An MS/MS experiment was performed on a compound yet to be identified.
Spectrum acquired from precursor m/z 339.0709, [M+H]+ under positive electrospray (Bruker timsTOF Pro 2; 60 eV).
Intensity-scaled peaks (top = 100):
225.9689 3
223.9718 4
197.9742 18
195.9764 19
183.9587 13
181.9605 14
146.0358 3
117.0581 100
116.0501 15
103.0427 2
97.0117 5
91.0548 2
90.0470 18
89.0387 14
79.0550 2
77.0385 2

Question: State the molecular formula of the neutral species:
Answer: C15H19BrN2O2
Question: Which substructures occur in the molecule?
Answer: amide; alcohol; pyridine; aryl bromide
Question: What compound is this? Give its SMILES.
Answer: CC(O)(CNC(=O)C1(c2cncc(Br)c2)CC1)C1CC1
